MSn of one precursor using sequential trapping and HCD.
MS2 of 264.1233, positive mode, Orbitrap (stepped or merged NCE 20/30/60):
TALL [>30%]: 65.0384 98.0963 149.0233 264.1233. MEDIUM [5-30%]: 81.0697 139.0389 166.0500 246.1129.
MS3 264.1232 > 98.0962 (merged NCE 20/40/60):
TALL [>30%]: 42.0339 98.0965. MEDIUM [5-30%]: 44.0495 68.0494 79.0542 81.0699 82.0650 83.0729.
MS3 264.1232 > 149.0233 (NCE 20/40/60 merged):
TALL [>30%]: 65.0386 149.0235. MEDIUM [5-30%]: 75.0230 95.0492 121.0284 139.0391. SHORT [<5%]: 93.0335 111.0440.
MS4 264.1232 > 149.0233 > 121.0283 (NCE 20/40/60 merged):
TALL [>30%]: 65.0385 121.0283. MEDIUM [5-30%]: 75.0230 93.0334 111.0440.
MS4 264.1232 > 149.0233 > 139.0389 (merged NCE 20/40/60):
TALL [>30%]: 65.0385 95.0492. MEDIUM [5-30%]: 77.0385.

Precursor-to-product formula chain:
C14H18NO4+ -(C8H6O4)-> C6H12N+
C14H18NO4+ -(C6H13NO)-> C8H5O3+ -(CO)-> C7H5O2+
1. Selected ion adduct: [M+H]+
2. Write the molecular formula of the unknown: C14H17NO4
3. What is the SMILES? CC1(C)OCCC1NC(=O)c1ccc(C(=O)O)cc1
